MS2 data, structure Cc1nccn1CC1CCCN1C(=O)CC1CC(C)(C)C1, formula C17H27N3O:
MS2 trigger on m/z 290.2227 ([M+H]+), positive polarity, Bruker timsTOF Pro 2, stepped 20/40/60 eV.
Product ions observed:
ProductMz I(rel) Annotation
84.0809 235 C5H10N+
126.0918 25 C7H12NO+
152.1077 132 C9H14NO+
208.1706 1000 C13H22NO+
290.2235 151 C17H28N3O+
CCS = 174.4
